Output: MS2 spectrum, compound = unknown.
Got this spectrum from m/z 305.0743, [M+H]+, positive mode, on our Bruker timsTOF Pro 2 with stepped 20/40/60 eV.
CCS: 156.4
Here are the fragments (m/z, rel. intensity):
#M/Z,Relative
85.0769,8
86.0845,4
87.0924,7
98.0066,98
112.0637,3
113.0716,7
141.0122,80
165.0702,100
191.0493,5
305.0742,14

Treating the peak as [M+H]+ leaves a neutral of 305.0743 - 1.0073 = 304.0670 Da.
My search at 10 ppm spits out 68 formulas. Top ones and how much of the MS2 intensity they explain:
C18H12N2OS 0.0 ppm, 100%
C12H11F3N2O4 -0.2 ppm, 100%
C10H16N4O3S2 +2.1 ppm, 100%
C15H10F2N2O3 +3.5 ppm, 100%
On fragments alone C10H16N4O3S2 and C18H12N2OS are a draw. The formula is C10H16N4O3S2 (+2.1 ppm, RDBE 5).
Product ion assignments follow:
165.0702 C5H13N2O2S+, loss of C5H4N2OS
141.0122 C5H5N2OS+, loss of C5H12N2O2S
113.0716 C5H9N2O+, loss of C5H8N2O2S2
98.0066 C4H4NS+, loss of C6H13N3O3S
85.0769 C4H9N2+, loss of C6H8N2O3S2
Fragment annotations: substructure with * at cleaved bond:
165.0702 *N1CCN(S(C)(=O)=O)CC1
141.0122 *C(=O)NCc1nccs1
113.0716 *C(=O)N1CCN(*)CC1
98.0066 *Cc1nccs1
So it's CS(=O)(=O)N1CCN(C(=O)NCc2nccs2)CC1, which fits C10H16N4O3S2.
